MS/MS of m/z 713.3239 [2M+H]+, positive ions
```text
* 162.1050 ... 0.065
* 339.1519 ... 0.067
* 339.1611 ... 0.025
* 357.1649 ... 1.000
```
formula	C15H19F3N6O
groups	alcohol, pyrimidine, trifluoromethyl
smiles	n1ncn(C)c1C1CC(O)C(CNc2cc(C(F)(F)F)nc(C)n2)C1
instrument	Bruker timsTOF Pro 2
collision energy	stepped 20/40/60 eV
ccs	244.7
